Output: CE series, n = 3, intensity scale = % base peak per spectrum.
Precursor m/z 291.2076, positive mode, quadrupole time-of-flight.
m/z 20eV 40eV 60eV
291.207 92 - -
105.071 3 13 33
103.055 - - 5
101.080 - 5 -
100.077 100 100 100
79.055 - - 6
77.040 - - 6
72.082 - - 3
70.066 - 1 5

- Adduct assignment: [M+H]+
- Product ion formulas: 105.071 C8H9+, 100.077 C5H10NO+
- Identify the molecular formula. C17H26N2O2
- Assigned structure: CCC(Cc1ccc(C)cc1)NC(=O)CN1CCOCC1
